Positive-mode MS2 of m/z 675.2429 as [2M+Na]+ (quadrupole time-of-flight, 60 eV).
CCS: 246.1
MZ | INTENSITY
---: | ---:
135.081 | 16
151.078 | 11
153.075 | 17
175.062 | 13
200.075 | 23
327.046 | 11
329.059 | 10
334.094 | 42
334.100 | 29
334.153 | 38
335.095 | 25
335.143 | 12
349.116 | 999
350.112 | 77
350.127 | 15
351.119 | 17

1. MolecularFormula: C18H18N2O4
2. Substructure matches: amide; methoxy; benzene ring
3. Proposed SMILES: COc1ccc(OC)cc1CNC(=O)Cc1noc2ccccc12
4. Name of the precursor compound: 2-(1,2-benzoxazol-3-yl)-N-[(2,5-dimethoxyphenyl)methyl]acetamide
